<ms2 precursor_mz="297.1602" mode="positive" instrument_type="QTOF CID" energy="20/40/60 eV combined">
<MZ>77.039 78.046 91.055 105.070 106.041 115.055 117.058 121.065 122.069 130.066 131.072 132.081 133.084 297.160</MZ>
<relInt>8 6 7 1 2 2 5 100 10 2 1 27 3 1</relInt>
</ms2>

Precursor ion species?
[M+H]+
Elemental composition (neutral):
C18H20N2O2
Are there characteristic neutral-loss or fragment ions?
121.065 = methoxybenzyl, 91.055 = benzyl/tropylium, 77.039 = phenyl
Deduced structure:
O(C)c1ccc(CNC(=O)CN2CCc3ccccc32)cc1
